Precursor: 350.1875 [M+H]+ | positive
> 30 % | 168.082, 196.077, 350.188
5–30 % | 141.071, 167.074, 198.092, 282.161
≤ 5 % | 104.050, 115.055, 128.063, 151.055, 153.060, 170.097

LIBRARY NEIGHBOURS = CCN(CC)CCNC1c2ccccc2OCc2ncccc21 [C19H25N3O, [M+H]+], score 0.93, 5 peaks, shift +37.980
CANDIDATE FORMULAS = C21H23N3O2 (+3.4 ppm), C18H27ClF3N (+5.2 ppm), C12H26F3N3O5 (-6.4 ppm), C18H24F5N (-7.6 ppm), C11H27N9S2 (-8.2 ppm); 37 CHNOPSFCl formulas within 10 ppm
FORMULA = C21H23N3O2
GROUPS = amide; benzene ring; pyridine; piperazine
SMILES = Cc1nc(-c2ccccc2)ccc1C(=O)N1CCN(C(=O)C2CC2)CC1
INSTRUMENT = Bruker timsTOF Pro 2
COLLISION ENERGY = 20/40/60 eV combined
CCS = 190.9
